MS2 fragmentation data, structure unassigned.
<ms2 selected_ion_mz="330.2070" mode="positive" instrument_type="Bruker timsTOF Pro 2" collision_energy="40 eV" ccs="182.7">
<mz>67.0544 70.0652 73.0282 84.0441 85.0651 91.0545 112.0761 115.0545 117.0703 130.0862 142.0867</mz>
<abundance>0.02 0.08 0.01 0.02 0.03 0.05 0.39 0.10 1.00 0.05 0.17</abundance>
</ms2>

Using [M+H]+, the arithmetic 330.2070 - 1.0073 gives 329.1997 Da for M.
My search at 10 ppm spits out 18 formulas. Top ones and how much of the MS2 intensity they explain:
C20H27NO3 +1.9 ppm, 96%
C14H28N5O2P +5.0 ppm, 91%
C13H24FN7O2 +6.6 ppm, 91%
The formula C20H27NO3 best accounts for the observed fragments, at +1.9 ppm and RDBE 8.
The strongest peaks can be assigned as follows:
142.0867 C7H12NO2+, loss of C13H16O
130.0862 C6H12NO2+, loss of C14H16O
117.0703 C9H9+, loss of C11H19NO3
115.0545 C9H7+, loss of C11H21NO3
112.0761 C6H10NO+, loss of C14H18O2
91.0545 C7H7+, loss of C13H21NO3; benzyl/tropylium
70.0652 C4H8N+, loss of C16H20O3
The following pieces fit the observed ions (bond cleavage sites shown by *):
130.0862 *OCCC(=O)N(*)C1CC1
117.0703 *C1CCc2ccccc21
115.0545 *C1CCc2ccccc21
112.0761 *CCC(=O)N(*)C1CC1
The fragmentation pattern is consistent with C(COC1CCOCC1)C(=O)N(C1CC1)C1CCc2ccccc21, formula C20H27NO3.
